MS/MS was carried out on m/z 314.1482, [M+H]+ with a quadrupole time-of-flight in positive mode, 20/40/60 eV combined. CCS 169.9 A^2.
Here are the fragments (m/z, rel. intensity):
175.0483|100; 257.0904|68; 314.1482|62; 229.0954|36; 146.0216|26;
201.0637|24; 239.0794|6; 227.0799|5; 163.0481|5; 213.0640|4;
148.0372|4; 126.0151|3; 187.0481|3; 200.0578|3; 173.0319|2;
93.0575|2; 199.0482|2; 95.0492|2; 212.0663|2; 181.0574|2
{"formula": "C15H18F3N3O", "smiles": "O=C(NC1CC1)C1CCN(c2cc(C(F)(F)F)ccn2)CC1"}
